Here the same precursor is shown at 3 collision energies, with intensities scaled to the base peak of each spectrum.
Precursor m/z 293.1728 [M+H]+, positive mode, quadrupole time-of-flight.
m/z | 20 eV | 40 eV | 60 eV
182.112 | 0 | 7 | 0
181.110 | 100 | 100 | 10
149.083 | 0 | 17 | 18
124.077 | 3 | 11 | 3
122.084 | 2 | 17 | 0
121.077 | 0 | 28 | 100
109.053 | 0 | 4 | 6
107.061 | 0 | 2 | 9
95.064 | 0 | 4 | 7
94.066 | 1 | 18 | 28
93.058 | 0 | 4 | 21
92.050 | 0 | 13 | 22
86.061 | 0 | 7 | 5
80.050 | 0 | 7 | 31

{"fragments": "181.110 C8H13N4O+; 149.083 C7H9N4+; 94.066 C6H8N+; 93.058 C6H7N+; 92.050 C6H6N+; 80.050 C5H6N+", "formula": "C13H20N6O2", "smiles": "COC1CN(Cc2nc(C(C)C)no2)CC1c1c[nH]nn1"}
